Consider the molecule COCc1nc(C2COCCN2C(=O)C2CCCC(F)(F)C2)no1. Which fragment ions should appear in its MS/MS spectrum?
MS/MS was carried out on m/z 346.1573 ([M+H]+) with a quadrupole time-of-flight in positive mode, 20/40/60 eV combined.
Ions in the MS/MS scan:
346.1576;3% C15H22F2N3O4+,326.1514;18% C15H21FN3O4+,232.1144;9% C11H16F2NO2+,212.1084;14% C11H15FNO2+,200.1033;23% C8H14N3O3+,147.0620;6% C7H9F2O+,119.0671;12% C6H9F2+,99.0609;48% C6H8F+,86.0607;100% C4H8NO+,79.0547;13% C6H7+,77.0391;6% C6H5+
